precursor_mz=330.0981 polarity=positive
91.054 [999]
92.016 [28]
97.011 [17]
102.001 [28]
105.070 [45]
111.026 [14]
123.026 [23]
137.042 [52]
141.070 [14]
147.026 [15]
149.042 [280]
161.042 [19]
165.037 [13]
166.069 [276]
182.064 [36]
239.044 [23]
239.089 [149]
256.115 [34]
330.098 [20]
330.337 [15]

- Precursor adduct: [M+H-H2O]+
- Which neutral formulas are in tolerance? C18H21NO2S2 (0.0 ppm), C12H20F3NO5S (-0.1 ppm), C18H13N5O3 (-1.3 ppm), C17H17NO7 (+2.6 ppm), C8H14ClF4N9 (+4.9 ppm); 41 CHNOPSFCl formulas within 5 ppm
- Which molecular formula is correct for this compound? C18H21NO2S2
- Peak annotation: 182.064 C9H12NOS+, 166.069 C9H12NS+, 149.042 C9H9S+, 137.042 C8H9S+, 91.054 C7H7+
- Diagnostic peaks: 91.054 = benzyl/tropylium
- Elucidated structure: O=C(CSCc1ccccc1)NCC1(O)CCCc2sccc21
- Which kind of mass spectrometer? Orbitrap ID-X
- Collision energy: 30% (normalized)
